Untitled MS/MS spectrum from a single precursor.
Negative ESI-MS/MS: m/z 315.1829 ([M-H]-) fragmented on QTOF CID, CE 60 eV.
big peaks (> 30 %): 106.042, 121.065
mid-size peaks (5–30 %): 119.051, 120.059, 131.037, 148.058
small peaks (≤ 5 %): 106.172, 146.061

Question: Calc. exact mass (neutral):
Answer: 316.1899
Question: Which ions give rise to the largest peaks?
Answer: 146.061 C9H8NO-; 121.065 C8H9O-; 119.051 C8H7O-
Question: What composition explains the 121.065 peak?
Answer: C8H9O-
Question: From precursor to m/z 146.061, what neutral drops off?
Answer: C8H15N3O
Question: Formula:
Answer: C17H24N4O2
Question: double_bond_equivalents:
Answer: 8
Question: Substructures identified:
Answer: amide, phenol, tertiary amine, benzene ring, pyrazole
Question: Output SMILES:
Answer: N(C)(C)C(CNC(=O)c1ccc(CC)cc1O)c1cnn(C)c1
